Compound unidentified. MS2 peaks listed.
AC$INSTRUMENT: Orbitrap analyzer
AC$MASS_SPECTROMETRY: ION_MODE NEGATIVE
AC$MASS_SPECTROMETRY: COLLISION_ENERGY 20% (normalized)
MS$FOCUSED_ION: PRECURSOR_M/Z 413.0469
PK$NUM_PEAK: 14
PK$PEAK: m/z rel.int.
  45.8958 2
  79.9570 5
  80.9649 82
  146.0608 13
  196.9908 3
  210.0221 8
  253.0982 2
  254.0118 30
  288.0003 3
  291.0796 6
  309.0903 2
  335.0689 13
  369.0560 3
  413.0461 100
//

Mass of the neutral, [M-H]- basis: 413.0469 + 1.0073 = 414.0542 Da
Candidates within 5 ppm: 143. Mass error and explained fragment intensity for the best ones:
C13H16F2N2O9S -0.7 ppm, 98%
C9H12F6N6O4S -0.8 ppm, 98%
C17H11FN6O4S -1.1 ppm, 98%
C11H19ClN6O5S2 -1.2 ppm, 98%
C16H18N2O7S2 -3.3 ppm, 99%
The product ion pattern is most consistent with C16H18N2O7S2 (mass error -3.3 ppm, RDBE 9).
Fragment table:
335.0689 C15H15N2O5S-, loss of CH2O2S
254.0118 C10H8NO5S-, loss of C6H9NO2S
210.0221 C9H8NO3S-, loss of C7H9NO4S
146.0608 C9H8NO-, loss of C7H9NO6S2
80.9649 HO3S-, loss of C16H16N2O4S
Pieces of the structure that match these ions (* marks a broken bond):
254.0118 *C(=O)C(*)NC(=O)C(c1ccccc1)S(=O)(=O)O
80.9649 *S(=O)(=O)O
Compound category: Carboxylic acids and derivatives / Amino acids, peptides, and analogues
Verdict: Sulbenicillin, formula C16H18N2O7S2, SMILES c1(C(C(=O)NC2C(=O)N3C2SC(C)(C)C3C(=O)O)S(=O)(=O)O)ccccc1.
